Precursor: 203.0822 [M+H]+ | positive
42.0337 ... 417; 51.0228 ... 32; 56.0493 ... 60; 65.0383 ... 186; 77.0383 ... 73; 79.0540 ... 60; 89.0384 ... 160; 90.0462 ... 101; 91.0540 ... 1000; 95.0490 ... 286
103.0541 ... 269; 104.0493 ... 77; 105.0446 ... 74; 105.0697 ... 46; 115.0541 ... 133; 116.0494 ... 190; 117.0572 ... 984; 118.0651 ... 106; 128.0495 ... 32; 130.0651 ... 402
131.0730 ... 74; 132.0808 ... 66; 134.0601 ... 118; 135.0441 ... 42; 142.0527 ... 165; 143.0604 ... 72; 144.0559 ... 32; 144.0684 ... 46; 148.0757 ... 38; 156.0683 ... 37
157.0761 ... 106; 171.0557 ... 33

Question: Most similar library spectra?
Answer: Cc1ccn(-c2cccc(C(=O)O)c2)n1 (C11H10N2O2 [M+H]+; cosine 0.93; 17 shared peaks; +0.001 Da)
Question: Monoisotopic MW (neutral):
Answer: 202.0742
Question: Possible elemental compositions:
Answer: C6H13F3N2S (-1.1 ppm), C8H11FN2O3 (-2.2 ppm), C11H10N2O2 (+3.4 ppm); 4 CHNOPSFCl formulas within 5 ppm
Question: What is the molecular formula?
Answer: C11H10N2O2
Question: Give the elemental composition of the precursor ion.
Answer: C11H11N2O2+
Question: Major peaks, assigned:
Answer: 142.0527 C9H6N2+; 95.0490 C6H7O+; 89.0384 C7H5+
Question: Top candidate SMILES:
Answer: Cn1cc(-c2cccc(C(=O)O)c2)cn1
Question: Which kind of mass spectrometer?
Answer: Orbitrap ID-X
Question: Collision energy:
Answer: NCE 60
